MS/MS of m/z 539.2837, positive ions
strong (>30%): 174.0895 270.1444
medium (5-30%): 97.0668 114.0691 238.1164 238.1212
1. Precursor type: [2M+H]+
2. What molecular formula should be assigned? C12H19N3O4
3. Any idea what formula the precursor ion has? C24H39N6O8+
4. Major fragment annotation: 270.1444 C12H20N3O4+
5. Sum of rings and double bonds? 5
6. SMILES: C1CCC(C(=O)NCCn2nc(COC)oc2=O)C1
7. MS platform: Bruker timsTOF Pro 2
8. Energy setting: 20/40/60 eV combined
9. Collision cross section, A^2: 222.9
